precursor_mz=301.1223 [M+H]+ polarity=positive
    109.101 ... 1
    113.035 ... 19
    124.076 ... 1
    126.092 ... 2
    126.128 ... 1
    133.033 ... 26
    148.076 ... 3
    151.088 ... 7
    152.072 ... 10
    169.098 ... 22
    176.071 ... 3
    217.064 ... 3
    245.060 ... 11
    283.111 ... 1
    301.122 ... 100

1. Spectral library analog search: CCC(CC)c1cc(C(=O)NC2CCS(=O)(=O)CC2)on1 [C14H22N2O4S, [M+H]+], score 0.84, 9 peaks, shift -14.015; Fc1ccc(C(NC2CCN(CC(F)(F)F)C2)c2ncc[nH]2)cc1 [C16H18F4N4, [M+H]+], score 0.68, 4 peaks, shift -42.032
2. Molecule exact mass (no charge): 300.1144
3. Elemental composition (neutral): C13H20N2O4S
4. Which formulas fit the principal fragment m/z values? 169.098 C8H13N2O2+, 133.033 C5H9O2S+, 113.035 C4H5N2O2+
5. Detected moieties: amide; sulfone
6. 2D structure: CCC(C)c1cc(C(=O)NC2CCS(=O)(=O)CC2)on1
7. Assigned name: 3-(butan-2-yl)-N-(1,1-dioxo-1lambda6-thian-4-yl)-1,2-oxazole-5-carboxamide
8. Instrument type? Bruker timsTOF Pro 2
9. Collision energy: 20 eV
10. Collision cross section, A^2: 173.0
